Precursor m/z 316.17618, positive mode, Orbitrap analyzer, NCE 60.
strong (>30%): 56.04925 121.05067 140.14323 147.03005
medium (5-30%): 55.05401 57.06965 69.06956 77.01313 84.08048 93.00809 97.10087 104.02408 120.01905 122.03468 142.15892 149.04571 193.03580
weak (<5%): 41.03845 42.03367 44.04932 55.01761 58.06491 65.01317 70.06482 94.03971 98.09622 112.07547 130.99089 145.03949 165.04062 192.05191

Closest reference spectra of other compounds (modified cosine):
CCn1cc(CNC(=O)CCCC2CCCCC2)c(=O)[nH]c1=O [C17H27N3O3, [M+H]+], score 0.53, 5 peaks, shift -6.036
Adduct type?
[M+H]+
Write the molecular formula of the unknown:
C16H21N5O2
Composition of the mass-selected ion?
C16H22N5O2+
Write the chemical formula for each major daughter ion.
149.04571 C6H5N4O+, 147.03005 C6H3N4O+, 140.14323 C9H18N+, 121.05067 C5H5N4+, 69.06956 C5H9+, 57.06965 C4H9+, 56.04925 C3H6N+, 55.05401 C4H7+
Which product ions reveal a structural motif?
84.08048 = tetrahydropyridinium (piperidine type); 57.06965 = butyl cation
Structure, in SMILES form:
c1ncc2nc(C(=O)N3CCC(C(C)(C)C)CC3)c(=O)[nH]c2n1
